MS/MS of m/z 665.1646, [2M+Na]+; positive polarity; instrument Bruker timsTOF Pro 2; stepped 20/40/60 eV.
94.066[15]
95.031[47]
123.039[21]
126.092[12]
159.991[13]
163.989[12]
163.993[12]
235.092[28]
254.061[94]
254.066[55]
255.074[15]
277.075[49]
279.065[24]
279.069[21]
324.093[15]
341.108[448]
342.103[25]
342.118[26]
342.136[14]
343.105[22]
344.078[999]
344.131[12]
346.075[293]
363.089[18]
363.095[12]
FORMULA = C15H16ClN3O3
SMILES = COCC1(C(N)=O)CCCN1C(=O)c1cc(C#N)ccc1Cl
